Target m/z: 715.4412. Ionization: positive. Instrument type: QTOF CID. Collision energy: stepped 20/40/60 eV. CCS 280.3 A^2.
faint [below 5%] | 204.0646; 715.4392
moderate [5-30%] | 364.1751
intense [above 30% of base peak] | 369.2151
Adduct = [2M+Na]+
Formula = C20H30N2O3
Smiles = CC(C)Oc1ccc(C(=O)N2CCCC2C2CCCCC2(C)O)nc1
